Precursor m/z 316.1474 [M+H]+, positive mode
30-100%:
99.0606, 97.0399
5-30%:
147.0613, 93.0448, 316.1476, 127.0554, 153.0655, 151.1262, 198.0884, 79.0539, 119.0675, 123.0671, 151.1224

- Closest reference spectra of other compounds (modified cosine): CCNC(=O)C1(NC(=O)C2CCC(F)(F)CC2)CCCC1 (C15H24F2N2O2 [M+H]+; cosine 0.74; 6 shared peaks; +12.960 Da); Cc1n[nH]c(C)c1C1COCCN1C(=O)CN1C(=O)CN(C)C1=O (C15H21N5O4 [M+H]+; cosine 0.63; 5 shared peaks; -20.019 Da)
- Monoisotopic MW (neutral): 315.1394
- Possible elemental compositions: C14H19F2N3O3 (+2.1 ppm), C17H18FN3O2 (+5.8 ppm), C10H26N3O4PS (+6.2 ppm), C15H26NO2PS (-6.5 ppm), C22H18FN (-7.0 ppm); 34 CHNOPSFCl formulas within 10 ppm
- Proposed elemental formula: C14H19F2N3O3
- Molecular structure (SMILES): Cc1noc(COC2CN(C(=O)C3CCCC(F)(F)C3)C2)n1
- Instrument: Bruker timsTOF Pro 2
- Which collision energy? 40 eV
- Collision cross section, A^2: 166.3
